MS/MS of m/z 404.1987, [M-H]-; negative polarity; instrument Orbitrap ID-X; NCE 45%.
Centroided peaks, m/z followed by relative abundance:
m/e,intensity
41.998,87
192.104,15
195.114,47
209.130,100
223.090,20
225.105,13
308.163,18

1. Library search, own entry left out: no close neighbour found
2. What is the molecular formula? C21H28FN3O4
3. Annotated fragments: 308.163 C15H22N3O4-; 225.105 C11H14FN2O2-; 223.090 C11H12FN2O2-; 209.130 C11H17N2O2-; 195.114 C10H15N2O2-; 41.998 CNO-
4. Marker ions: 41.998 = cyanate
5. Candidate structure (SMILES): CC1CC(C)CC2(C1)NC(=O)N(CC(=O)NC(C)C(O)c1ccc(F)cc1)C2=O
